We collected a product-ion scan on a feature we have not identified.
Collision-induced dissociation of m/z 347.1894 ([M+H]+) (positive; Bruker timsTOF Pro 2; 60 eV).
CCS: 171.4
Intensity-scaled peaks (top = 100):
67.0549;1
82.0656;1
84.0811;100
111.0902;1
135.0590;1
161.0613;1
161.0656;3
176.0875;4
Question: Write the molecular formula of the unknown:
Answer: C18H23FN4O2
Question: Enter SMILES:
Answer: Cn1cc(CCNC(=O)NC2CCCCNC2=O)c2ccc(F)cc21
